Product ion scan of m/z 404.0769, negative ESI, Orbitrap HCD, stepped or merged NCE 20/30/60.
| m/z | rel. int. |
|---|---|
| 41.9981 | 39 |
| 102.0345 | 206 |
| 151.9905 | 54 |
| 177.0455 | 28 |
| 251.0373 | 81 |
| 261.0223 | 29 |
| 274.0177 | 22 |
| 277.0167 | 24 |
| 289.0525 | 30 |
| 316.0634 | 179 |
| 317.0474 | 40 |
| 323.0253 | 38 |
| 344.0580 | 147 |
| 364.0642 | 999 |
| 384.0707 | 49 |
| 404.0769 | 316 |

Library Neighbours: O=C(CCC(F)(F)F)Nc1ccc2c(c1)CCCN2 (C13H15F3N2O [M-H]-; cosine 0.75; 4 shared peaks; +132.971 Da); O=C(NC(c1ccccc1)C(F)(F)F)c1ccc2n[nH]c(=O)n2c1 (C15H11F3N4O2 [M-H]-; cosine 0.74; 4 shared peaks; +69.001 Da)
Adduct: [M-H]-
Neutral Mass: 405.0856
Formula: C20H15ClF3N3O
Fragments: 364.0642 C20H12ClFN3O-; 344.0580 C20H11ClN3O-; 316.0634 C19H11ClN3-; 251.0373 C15H8ClN2-; 102.0345 C7H4N-
Smiles: N#Cc1ccc(C2(C3CC3)c3cc(Cl)ccc3NC(=O)N2CC(F)(F)F)cc1
